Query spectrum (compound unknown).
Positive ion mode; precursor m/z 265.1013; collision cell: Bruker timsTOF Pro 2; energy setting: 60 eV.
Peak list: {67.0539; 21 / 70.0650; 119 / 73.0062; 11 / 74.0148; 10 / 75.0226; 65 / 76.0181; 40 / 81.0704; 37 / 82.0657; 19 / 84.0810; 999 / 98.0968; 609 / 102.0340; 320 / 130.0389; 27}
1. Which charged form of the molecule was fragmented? [M+H]+
2. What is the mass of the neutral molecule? 264.0932
3. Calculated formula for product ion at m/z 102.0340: C7H4N+
4. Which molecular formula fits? C13H16N2O2S
5. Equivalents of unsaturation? 7
6. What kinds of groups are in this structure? nitrile, sulfonamide, benzene ring, piperidine
7. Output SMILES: CC1CCCN(S(=O)(=O)c2cccc(C#N)c2)C1
8. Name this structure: 3-[(3-methylpiperidin-1-yl)sulfonyl]benzonitrile
